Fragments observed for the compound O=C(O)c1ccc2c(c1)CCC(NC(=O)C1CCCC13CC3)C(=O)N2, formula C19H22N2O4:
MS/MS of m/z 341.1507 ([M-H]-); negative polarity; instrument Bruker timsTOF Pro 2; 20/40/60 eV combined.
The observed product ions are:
above 30% of base peak | 341.150 [C19H21N2O4-]
5-30% | 297.160 [C18H21N2O2-] 219.077 [C11H11N2O3-] 175.088 [C10H11N2O-] 106.066 [C7H8N-] 178.087 [C10H12NO2-]
below 5% | 174.055 [C10H8NO2-] 138.092 [C8H12NO-] 118.066 [C8H8N-] 132.045 [C8H6NO-] 130.066 [C9H8N-] 253.172 [C17H21N2-] 162.056 [C9H8NO2-]
